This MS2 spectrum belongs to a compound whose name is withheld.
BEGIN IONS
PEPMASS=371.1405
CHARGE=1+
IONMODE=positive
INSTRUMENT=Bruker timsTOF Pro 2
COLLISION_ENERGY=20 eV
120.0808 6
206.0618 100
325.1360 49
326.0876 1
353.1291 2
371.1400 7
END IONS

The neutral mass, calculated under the [M+H]+ assumption, is 371.1405 - 1.0073 = 370.1332 Da.
Entry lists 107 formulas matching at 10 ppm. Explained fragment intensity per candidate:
C12H21ClF2N6O3 +0.1 ppm, 99%
C11H21F2N6O4P +0.6 ppm, 99%
C20H19FN2O4 +0.9 ppm, 99%
C10H17F3N8O4 +2.0 ppm, 99%
C17H20F2N2O5 -2.2 ppm, 99%
C20H19FN2O4 and C10H17F3N8O4 tie on the fragments. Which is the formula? C20H19FN2O4 (+0.9 ppm, RDBE 12).
Identify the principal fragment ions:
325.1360 C19H18FN2O2+, loss of formic acid (or H2O + CO) (CH2O2)
206.0618 C11H9FNO2+, loss of C9H11NO2
120.0808 C8H10N+, loss of C12H10FNO4; phenylalanine immonium
Taken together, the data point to (2S)-2-{[2-fluoro-5-(2-oxopyrrolidin-1-yl)phenyl]formamido}-3-phenylpropanoic acid (C20H19FN2O4; O=C(NC(Cc1ccccc1)C(=O)O)c1cc(N2CCCC2=O)ccc1F).
